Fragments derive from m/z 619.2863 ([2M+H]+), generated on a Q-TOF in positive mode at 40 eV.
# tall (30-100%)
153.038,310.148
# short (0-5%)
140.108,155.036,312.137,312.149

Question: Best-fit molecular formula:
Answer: C16H23NO3S
Question: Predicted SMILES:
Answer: CC(C)c1ccsc1C(=O)N1CCCC(CCC(=O)O)C1
